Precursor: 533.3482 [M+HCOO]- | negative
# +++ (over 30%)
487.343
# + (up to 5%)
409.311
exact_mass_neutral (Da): 488.3502
Candidate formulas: C28H50F2O2S (+0.1 ppm), C30H48O5 (-0.4 ppm), C31H52S2 (-2.1 ppm), C28H47F3O3 (+4.6 ppm); 25 CHNOPSFCl formulas within 5 ppm
Best-fit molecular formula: C30H48O5
Losses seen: CH2O2 (formic acid from the adduct) to 487.343
Compound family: Lipids and lipid-like molecules > Prenol lipids > Triterpenoids
Predicted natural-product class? Terpenoids / Triterpenoids
Give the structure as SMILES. C1(O)CC2(C)C(CCC3(C)C2CC=C2C4CC(C)(C)CCC4(C(=O)O)CCC23C)C(C)(CO)C1O
Has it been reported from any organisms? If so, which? Terminalia arjuna, Terminalia alata, Phytolacca dodecandra, Syzygium sandwicense and 33 more
Instrument: Orbitrap ID-X
Energy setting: merged NCE 15/20/60
